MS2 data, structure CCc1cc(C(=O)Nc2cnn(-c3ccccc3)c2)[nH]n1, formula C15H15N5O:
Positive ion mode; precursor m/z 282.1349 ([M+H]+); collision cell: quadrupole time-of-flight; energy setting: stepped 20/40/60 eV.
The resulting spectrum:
Mz=106.0661; abundance=2 | Mz=108.0327; abundance=3 | Mz=123.0563; abundance=100; ann=C6H7N2O+ | Mz=160.0879; abundance=13; ann=C9H10N3+ | Mz=179.0937; abundance=8 | Mz=264.1246; abundance=2; ann=C15H14N5+ | Mz=265.1106; abundance=4; ann=C15H13N4O+ | Mz=282.1353; abundance=37; ann=C15H16N5O+.
CCS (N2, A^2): 171.6
